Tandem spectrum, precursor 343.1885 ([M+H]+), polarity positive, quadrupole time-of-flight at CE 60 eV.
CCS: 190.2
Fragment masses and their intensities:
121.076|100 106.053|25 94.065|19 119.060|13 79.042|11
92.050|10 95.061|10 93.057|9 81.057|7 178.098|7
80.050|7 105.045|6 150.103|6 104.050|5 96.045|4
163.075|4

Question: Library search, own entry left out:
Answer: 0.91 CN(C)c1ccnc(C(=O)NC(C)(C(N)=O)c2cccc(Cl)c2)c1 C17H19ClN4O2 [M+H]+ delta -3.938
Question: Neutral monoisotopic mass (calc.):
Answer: 342.1804
Question: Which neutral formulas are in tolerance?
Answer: C19H25F3O2 (+1.6 ppm), C17H22N6O2 (+2.3 ppm), C17H30N2OS2 (+3.7 ppm), C14H28F2N2O3S (+6.9 ppm), C15H32Cl2N2O2 (-8.4 ppm); 46 CHNOPSFCl formulas within 10 ppm
Question: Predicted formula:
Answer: C17H22N6O2
Question: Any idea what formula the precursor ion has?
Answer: C17H23N6O2+
Question: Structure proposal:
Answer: CN(C)c1ccnc(C(=O)NC2CC(=O)N(C)C2c2ccnn2C)c1
Question: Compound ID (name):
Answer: 4-(dimethylamino)-N-[(2R,3R)-1-methyl-2-(1-methyl-1H-pyrazol-5-yl)-5-oxopyrrolidin-3-yl]pyridine-2-carboxamide
